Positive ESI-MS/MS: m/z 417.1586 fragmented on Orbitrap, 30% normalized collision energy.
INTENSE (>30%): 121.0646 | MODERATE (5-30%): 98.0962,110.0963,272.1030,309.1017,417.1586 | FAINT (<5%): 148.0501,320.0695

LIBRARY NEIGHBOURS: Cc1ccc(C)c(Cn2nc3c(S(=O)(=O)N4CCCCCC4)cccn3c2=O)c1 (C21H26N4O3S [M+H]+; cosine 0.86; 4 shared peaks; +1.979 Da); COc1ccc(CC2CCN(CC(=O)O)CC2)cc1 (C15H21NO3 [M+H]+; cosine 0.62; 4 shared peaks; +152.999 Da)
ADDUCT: [M+H]+
NEUTRAL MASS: 416.1518
FORMULA: C20H24N4O4S
FRAGMENTS: 320.0695 C14H14N3O4S+; 309.1017 C13H17N4O3S+; 121.0646 C8H9O+; 98.0962 C6H12N+
RDBE: 11
SMILES: O=S(=O)(c1ccc2nn(Cc3cccc(OC)c3)c(=O)n2c1)N1CCC(C)CC1
